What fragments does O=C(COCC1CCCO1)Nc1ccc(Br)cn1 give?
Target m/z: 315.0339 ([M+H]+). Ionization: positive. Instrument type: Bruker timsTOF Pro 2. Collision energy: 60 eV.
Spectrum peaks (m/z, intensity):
155.9450 100 C5H3BrN+
184.9712 63 C6H6BrN2+
79.0414 16 C5H5N+
76.0185 13 C5H2N+
106.0531 12 C6H6N2+
105.0461 12 C6H5N2+
67.0540 10 C5H7+
134.0485 7 C7H6N2O+
85.0654 6 C5H9O+
78.0339 6 C5H4N+
CCS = 158.8
